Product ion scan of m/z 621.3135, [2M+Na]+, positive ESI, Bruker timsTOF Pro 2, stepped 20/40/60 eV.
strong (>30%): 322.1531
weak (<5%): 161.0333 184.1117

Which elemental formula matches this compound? C17H21N3O2. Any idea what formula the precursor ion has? C34H42N6NaO4+. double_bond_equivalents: 9. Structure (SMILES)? C=CCN(CCc1ccccc1)C(=O)NCc1cc(C)on1.
